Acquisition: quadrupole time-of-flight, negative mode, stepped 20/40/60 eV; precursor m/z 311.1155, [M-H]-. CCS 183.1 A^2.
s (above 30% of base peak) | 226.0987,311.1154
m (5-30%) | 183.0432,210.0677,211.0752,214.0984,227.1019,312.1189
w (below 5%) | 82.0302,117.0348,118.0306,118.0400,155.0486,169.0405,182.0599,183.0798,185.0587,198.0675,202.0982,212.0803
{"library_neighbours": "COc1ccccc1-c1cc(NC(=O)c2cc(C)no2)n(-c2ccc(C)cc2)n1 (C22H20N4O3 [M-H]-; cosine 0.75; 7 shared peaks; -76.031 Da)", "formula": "C16H16N4O3", "fragments": "214.0984 C12H12N3O-, 210.0677 C12H8N3O-", "smiles": "COc1cccc(-c2cc(NC(=O)c3cc(C)no3)n(C)n2)c1"}
